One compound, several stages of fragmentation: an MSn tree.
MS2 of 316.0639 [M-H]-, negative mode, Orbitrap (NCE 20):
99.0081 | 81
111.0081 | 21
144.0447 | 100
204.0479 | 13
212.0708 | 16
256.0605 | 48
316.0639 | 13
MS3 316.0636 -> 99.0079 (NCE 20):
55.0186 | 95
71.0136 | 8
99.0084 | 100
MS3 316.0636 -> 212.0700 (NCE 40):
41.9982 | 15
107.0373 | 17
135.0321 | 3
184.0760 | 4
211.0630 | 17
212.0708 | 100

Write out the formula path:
C16H14NO4S- -(C12H11NOS)-> C4H3O3-
C16H14NO4S- -(C3H4O2S)-> C13H10NO2-
Composition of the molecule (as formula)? C16H15NO4S. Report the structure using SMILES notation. O=C(O)CC1CC(C(=O)c2ccccc2)=C2SCCN2C1=O.
